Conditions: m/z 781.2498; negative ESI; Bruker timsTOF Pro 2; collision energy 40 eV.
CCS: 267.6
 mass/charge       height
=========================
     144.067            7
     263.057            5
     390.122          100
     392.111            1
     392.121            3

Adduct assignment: [2M-H]-. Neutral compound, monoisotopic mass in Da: 391.1299. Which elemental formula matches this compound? C19H22ClN3O4. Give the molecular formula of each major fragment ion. 390.122 C19H21ClN3O4-; 144.067 C6H10NO3-. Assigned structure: OC(=O)CC1CN(C(=O)Cc2c(C)nn(-c3ccc(Cl)cc3)c2C)CCO1. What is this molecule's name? 2-(4-{2-[1-(4-chlorophenyl)-3,5-dimethyl-1H-pyrazol-4-yl]acetyl}morpholin-2-yl)acetic acid.
